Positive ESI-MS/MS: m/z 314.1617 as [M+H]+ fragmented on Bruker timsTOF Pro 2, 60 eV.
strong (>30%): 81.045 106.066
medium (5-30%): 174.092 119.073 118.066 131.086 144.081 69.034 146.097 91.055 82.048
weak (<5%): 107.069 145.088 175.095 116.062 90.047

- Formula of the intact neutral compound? C16H19N5O2
- Unsaturation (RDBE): 10
- Proposed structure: C(=O)(NCc1ccc(N2CCCC2=O)cc1)NCc1cc[nH]n1
